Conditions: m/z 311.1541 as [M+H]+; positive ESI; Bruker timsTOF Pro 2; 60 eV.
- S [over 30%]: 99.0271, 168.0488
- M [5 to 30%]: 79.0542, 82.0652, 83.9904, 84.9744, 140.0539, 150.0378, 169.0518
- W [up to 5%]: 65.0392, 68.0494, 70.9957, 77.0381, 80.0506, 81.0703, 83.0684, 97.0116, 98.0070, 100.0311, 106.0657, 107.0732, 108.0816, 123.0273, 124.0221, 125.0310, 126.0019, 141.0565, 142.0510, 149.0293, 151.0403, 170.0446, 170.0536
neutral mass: 310.1463
formula: C14H22N4O2S
smiles: CC(C)Cc1nc(C(=O)N2CCC(NC(N)=O)CC2)cs1
